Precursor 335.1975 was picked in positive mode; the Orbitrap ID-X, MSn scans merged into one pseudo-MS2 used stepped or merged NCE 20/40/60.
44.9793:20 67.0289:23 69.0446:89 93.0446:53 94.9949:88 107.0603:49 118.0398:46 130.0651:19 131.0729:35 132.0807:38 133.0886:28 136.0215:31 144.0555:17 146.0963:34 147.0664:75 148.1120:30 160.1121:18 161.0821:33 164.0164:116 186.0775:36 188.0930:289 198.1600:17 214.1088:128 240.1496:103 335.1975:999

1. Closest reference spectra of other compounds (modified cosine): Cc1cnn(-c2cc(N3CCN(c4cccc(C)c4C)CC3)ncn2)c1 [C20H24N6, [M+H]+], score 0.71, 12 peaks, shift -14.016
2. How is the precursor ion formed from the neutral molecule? [M+H]+
3. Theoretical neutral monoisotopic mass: 334.1906
4. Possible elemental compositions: C19H22N6 (-1.1 ppm), C16H31FN2S2 (-3.1 ppm), C16H23FN6O (-4.5 ppm); 12 CHNOPSFCl formulas within 5 ppm
5. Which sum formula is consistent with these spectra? C19H22N6
6. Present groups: aniline nitrogen; benzene ring; piperazine; imidazole; pyrimidine
7. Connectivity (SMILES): Cc1ccc(C)c(N2CCN(c3cc(-n4ccnc4)ncn3)CC2)c1
